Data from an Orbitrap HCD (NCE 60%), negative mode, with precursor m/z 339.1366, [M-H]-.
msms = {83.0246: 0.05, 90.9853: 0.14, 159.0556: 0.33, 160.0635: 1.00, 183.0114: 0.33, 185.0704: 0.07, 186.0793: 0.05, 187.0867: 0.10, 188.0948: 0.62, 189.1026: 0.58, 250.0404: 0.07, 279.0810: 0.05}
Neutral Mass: 340.1457
Precursor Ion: C16H23N2O4S-
Fragments: 250.0404 C11H10N2O3S-; 189.1026 C11H13N2O-; 188.0948 C11H12N2O-; 187.0867 C11H11N2O-; 183.0114 C8H7O3S-; 160.0635 C9H8N2O-; 159.0556 C9H7N2O-; 90.9853 C2H3O2S-
Formula: C16H24N2O4S
Rdbe: 6
Groups: lactam; aniline nitrogen; sulfonamide; benzene ring
Smiles: CCN1C(=O)CCc2cc(NS(=O)(=O)CCOC(C)C)ccc21
